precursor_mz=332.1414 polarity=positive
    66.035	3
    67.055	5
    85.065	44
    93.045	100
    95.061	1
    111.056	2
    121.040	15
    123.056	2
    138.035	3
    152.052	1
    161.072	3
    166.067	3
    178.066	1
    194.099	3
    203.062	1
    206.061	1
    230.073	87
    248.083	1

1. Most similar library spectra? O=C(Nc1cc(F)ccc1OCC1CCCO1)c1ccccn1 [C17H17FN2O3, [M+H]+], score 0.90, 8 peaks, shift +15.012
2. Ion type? [M+H]+
3. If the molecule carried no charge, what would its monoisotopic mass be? 331.1332
4. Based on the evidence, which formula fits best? C17H18FN3O3
5. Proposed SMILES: c1(NC(=O)c2cnc(C)cn2)cc(F)ccc1OCC1CCCO1
6. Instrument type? Bruker timsTOF Pro 2
7. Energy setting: 40 eV
8. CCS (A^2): 173.7
